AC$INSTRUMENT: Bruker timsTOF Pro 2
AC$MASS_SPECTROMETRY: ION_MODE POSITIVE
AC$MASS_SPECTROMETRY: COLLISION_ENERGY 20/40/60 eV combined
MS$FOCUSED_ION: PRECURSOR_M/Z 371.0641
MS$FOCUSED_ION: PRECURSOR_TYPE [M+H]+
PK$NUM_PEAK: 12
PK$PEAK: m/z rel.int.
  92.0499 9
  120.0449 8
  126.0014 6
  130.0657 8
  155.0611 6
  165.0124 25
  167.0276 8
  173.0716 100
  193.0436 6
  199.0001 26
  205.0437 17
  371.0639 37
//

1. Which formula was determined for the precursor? C17H15N4O2S2+
2. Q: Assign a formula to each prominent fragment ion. 205.0437 C10H9N2OS+; 199.0001 C7H7N2OS2+; 193.0436 C9H9N2OS+; 173.0716 C10H9N2O+; 167.0276 C7H7N2OS+; 165.0124 C7H5N2OS+; 155.0611 C10H7N2+
3. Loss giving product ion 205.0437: C7H6N2OS
4. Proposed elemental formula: C17H14N4O2S2
5. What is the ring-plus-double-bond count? 13
6. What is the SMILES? CC(Sc1nc2ccsc2c(=O)n1C)c1nc2ccccc2c(=O)[nH]1
